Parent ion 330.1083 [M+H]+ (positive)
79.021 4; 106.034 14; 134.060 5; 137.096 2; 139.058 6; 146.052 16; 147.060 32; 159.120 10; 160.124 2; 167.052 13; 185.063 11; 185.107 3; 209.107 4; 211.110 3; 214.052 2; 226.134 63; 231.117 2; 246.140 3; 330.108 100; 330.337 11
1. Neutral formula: C14H17F2N3O2S
2. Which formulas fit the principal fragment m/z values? 185.063 C9H13O2S+; 167.052 C9H11OS+; 146.052 C5H6F2N3+
3. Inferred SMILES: Cc1cc(C)c(S(=O)(=O)Nc2c(C(F)F)n[nH]c2C)c(C)c1
4. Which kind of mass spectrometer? Orbitrap ID-X
5. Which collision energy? NCE 20%
